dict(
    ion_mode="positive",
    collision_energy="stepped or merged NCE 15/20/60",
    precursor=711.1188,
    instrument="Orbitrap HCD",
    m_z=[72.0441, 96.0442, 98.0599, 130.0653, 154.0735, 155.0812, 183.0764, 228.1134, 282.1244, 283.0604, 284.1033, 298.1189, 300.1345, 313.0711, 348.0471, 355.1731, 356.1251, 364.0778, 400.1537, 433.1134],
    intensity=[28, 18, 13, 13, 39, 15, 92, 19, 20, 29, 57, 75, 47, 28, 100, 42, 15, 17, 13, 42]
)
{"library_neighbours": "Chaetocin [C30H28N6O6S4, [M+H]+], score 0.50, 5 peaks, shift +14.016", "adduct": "[M+H]+", "formula": "C31H30N6O6S4", "diagnostic_ions": "130.0653 = indolylmethyl (quinolinium)", "rdbe": "20", "groups": "lactam; alcohol; aniline nitrogen; benzene ring; indole; piperazine; pyrrolidine", "smiles": "CN1C(=O)C2(Cc3cn(C45CC67SSC(CO)(C(=O)N6C4Nc4ccccc45)N(C)C7=O)c4ccccc34)SSC1(CO)C(=O)N2C", "name": "Chetomin", "reported_from": "Chaetomium globosum, Chaetomium elatum, Chaetomium cochliodes"}
